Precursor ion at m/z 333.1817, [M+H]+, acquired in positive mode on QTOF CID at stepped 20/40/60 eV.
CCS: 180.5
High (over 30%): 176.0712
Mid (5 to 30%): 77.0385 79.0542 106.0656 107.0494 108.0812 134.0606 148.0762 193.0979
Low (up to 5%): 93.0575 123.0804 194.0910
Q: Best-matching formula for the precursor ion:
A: C18H25N2O4+
Q: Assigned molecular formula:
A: C18H24N2O4
Q: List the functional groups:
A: carboxylic acid; amide; benzene ring
Q: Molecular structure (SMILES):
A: CC(=O)Nc1cccc(C(=O)NC2(CC(=O)O)CCCCC2)c1C
